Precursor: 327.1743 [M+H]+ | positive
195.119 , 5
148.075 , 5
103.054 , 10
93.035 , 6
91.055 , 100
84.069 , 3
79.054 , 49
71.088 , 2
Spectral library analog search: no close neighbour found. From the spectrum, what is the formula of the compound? C16H26N2O3S. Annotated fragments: 148.075 C9H10NO+, 103.054 C8H7+, 93.035 C6H5O+, 91.055 C7H7+, 79.054 C6H7+. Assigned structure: CCOc1ccccc1CN(C)S(=O)(=O)N(C)C(C)C1CC1. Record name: (1-cyclopropylethyl)({[(2-ethoxyphenyl)methyl](methyl)sulfamoyl})methylamine. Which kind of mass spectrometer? Bruker timsTOF Pro 2. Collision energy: 60 eV. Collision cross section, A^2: 259.0.
